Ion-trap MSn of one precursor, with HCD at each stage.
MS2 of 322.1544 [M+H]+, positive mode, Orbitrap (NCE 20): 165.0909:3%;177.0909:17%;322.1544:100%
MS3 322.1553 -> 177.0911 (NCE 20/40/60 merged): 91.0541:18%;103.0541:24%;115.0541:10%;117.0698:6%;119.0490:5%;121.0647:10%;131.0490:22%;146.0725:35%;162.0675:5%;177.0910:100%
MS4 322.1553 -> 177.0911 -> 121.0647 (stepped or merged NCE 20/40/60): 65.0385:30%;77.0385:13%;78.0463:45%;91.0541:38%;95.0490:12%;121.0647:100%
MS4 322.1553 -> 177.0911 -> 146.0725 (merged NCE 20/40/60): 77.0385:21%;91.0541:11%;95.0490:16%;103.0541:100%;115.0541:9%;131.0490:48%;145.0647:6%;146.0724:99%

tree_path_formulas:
C19H20N3O2+ -(C8H7N3)-> C11H13O2+ -(C3H4O)-> C8H9O+
C19H20N3O2+ -(C8H7N3)-> C11H13O2+ -(CH3O)-> C10H10O+
Q: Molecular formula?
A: C19H19N3O2
Q: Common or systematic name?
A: 2-(6,7-dimethoxy-1,2,3,4-tetrahydroisoquinolin-2-yl)quinoxaline
Q: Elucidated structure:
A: COc1cc2c(cc1OC)CN(c1cnc3ccccc3n1)CC2
